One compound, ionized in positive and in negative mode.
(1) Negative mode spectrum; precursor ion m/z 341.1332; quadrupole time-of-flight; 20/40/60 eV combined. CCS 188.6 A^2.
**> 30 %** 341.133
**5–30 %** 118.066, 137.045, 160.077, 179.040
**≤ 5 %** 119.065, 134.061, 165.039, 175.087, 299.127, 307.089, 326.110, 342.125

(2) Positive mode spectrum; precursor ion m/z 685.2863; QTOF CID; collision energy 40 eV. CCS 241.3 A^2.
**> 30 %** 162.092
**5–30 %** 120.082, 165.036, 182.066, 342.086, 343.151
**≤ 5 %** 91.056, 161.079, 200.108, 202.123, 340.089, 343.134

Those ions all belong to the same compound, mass 342.1405 from 341.1332 as [M-H]-; 342.1395 from 685.2863 as [2M+H]+.
- What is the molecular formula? C19H22N2O2S
- For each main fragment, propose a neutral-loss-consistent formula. from the [2M+H]+ precursor, 165.036 C9H9OS+; 162.092 C10H12NO+; 120.082 C8H10N+
- Tentative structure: CC(=O)Nc1cccc(C(C)NC(=O)C2CC2c2ccc(C)s2)c1
